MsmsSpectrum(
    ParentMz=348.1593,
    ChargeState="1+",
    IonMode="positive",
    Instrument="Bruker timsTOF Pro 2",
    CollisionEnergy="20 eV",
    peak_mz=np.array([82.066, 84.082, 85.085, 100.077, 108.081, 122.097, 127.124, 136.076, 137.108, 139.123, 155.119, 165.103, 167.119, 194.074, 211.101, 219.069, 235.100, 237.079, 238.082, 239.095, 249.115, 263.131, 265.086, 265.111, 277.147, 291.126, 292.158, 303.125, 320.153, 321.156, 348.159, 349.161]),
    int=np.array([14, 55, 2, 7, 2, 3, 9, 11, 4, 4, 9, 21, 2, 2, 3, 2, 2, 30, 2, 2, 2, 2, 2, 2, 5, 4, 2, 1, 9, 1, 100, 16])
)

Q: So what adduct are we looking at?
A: [M+H]+
Q: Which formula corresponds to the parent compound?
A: C17H22ClN5O
Q: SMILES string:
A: Cc1c(C(=O)NCCc2cccc(Cl)c2)nnn1C1CCNCC1
